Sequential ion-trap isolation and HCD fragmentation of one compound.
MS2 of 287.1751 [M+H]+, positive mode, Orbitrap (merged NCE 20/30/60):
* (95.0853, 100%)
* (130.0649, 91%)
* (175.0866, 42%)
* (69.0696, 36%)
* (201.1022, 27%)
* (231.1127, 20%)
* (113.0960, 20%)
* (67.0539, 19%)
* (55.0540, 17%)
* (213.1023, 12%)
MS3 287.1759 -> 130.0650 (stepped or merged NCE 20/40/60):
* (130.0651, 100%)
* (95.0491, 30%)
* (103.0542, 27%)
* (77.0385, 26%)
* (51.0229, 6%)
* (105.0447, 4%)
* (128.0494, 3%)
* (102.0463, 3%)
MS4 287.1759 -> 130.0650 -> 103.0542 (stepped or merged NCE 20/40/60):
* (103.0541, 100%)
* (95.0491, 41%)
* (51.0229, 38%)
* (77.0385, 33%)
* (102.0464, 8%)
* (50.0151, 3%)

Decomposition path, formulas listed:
C17H23N2O2+ -(C8H15NO2)-> C9H8N+ -(CHN)-> C8H7+
- What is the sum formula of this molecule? C17H22N2O2
- Proposed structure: c1cccc2ccn(CC(=O)NC3CCOC(C)(C)C3)c12
